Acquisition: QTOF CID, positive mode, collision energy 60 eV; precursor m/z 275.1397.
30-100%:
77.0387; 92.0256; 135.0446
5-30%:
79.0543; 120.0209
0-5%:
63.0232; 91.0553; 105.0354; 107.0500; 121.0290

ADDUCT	[M+H-CH3OH]+
FORMULA	C16H22N2O4
SMILES	CNC(=O)C1(COC)CCCN1C(=O)c1ccccc1OC
